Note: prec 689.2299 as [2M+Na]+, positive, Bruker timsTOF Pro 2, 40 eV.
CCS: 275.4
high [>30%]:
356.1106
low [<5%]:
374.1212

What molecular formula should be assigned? C16H14F3N5.
